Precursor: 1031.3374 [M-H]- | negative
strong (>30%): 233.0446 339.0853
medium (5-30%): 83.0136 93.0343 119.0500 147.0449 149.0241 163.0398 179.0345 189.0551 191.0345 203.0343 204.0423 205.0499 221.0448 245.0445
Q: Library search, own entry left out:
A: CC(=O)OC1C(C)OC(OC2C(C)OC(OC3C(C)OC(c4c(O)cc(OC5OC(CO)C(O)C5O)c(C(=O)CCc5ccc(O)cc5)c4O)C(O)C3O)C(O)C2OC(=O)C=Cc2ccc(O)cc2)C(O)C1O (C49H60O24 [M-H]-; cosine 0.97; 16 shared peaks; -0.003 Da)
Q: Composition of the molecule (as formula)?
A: C49H60O24
Q: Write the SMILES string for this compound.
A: CC(=O)OC1C(OC2C(C)OC(Oc3cc(O)c(C4OCC(O)C(O)C4OC4OC(C)C(O)C(O)C4O)c(O)c3C(=O)CCc3ccc(O)cc3)C(OC(=O)C=Cc3ccc(O)cc3)C2O)OC(C)C(O)C1O
Q: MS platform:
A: Orbitrap ID-X
Q: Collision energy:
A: merged NCE 20/30/60
